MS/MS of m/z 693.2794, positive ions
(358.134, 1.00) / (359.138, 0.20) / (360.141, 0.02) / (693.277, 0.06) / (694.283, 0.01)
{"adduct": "[2M+Na]+", "formula": "C17H19F2N3O2", "rdbe": "9", "instrument": "Bruker timsTOF Pro 2", "collision_energy": "20 eV", "ccs": "281.1"}
